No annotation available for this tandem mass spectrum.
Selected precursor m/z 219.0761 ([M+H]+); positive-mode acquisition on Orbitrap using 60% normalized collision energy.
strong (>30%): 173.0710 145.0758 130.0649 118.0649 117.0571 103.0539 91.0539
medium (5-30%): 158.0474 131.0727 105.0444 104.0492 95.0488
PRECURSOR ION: C11H11N2O3+
NEUTRAL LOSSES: CH2O2 (formic acid (or H2O + CO)) to 173.0710
FORMULA: C11H10N2O3
RDBE: 8
SMILES: Cc1c[nH]c(=O)n1-c1cccc(C(=O)O)c1
